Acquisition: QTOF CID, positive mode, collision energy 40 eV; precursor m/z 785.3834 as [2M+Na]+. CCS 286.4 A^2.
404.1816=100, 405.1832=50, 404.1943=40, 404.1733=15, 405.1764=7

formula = C21H24FN5O
rdbe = 12
